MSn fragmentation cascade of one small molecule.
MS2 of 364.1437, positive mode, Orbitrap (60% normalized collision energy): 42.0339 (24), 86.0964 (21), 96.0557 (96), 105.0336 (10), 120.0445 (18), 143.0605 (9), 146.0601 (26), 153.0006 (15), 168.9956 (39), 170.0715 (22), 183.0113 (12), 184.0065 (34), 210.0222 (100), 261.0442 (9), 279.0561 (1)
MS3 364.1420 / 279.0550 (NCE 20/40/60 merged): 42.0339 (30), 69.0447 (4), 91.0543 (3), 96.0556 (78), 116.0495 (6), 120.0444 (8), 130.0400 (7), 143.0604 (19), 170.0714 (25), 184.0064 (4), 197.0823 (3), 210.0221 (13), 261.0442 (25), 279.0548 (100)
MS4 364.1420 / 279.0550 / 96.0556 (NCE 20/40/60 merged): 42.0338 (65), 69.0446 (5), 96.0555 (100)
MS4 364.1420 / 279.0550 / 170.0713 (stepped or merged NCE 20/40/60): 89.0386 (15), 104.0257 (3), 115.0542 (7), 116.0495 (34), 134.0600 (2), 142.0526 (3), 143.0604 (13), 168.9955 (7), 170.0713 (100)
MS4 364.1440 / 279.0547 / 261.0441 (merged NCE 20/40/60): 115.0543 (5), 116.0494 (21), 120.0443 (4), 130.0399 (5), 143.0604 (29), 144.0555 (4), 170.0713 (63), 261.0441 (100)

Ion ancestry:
C16H22N5O3S+, minus C5H11N gives C11H11N4O3S+, minus C7H5NO3S gives C4H6N3+
C16H22N5O3S+, minus C5H11N gives C11H11N4O3S+, minus H2O gives C11H9N4O2S+
Adduct: [M+H]+
Formula: C16H21N5O3S
Smiles: O=C(NCCn1cncn1)c1ccccc1S(=O)(=O)N1CCCCC1
